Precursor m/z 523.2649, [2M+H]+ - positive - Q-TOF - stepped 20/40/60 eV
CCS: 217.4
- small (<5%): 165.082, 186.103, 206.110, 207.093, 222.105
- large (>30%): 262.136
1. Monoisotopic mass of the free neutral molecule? 261.1277
2. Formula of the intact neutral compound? C14H16FN3O
3. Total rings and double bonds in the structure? 8
4. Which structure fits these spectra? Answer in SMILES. C(C)C(=O)Nc1ccc(-n2nc(C)cc2C)c(F)c1
